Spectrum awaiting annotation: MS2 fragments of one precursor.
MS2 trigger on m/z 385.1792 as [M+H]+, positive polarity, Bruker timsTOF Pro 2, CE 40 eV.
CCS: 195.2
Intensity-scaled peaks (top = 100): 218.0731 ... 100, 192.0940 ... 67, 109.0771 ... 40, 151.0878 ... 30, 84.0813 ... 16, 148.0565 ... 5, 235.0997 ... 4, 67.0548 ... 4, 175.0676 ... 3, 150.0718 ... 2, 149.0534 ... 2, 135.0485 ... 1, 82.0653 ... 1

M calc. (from [M+H]+): 385.1792 - 1.0073 = 384.1719 Da
Elemental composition C19H21FN6O2 (+2.4 ppm, RDBE 12), picked from 88 formulas within 10 ppm.
Fragment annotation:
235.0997 C11H12FN4O+, loss of C8H10N2O
218.0731 C11H9FN3O+, loss of C8H13N3O
192.0940 C10H11FN3+, loss of C9H11N3O2
175.0676 C10H8FN2+, loss of C9H14N4O2
84.0813 C5H10N+, loss of C14H12FN5O2
67.0548 C5H7+, loss of C14H15FN6O2
Annotated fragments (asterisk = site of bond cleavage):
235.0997 *NC(=O)Nc1cc(C)n(-c2cccc(F)c2)n1
218.0731 *C(=O)Nc1cc(C)n(-c2cccc(F)c2)n1
192.0940 *Nc1cc(C)n(-c2cccc(F)c2)n1
175.0676 *c1cc(C)n(-c2cccc(F)c2)n1
Name: 3-[1-(3-fluorophenyl)-5-methyl-1H-pyrazol-3-yl]-1-[1-(5-methyl-1,2,4-oxadiazol-3-yl)cyclopentyl]urea; Formula: C19H21FN6O2; SMILES: Cc1nc(C2(NC(=O)Nc3cc(C)n(-c4cccc(F)c4)n3)CCCC2)no1
